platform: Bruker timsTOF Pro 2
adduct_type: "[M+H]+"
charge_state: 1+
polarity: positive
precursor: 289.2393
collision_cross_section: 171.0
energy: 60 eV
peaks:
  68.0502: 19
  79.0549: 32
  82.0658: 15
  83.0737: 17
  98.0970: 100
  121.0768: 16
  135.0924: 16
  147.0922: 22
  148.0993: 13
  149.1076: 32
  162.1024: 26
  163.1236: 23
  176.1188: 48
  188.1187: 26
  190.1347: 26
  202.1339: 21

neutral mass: 288.2314
precursor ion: C17H29N4+
fragments: 176.1188 C10H14N3+, 149.1076 C9H13N2+, 98.0970 C6H12N+
formula: C17H28N4
rdbe: 6
groups: tertiary amine, aniline nitrogen, pyrimidine
smiles: N1(c2nc(C)nc3c2CCCC3)CCCC(N(C)C)CC1
